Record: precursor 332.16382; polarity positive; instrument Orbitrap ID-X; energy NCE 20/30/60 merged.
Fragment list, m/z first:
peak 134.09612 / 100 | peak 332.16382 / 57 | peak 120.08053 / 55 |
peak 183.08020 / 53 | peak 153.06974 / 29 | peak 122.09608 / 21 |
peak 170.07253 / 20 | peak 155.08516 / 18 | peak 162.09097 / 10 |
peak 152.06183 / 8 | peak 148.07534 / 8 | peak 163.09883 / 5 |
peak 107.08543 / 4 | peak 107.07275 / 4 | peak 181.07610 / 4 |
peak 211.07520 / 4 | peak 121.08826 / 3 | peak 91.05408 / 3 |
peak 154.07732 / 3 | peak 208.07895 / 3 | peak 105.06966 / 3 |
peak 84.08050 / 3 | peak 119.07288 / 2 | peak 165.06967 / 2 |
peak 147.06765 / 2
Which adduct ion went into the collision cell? [M+H]+
What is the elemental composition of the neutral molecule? C22H21NO2
Present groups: amide; benzene ring
Deduced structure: Cc1cccc(NC(=O)COc2ccc(-c3ccccc3)cc2)c1C
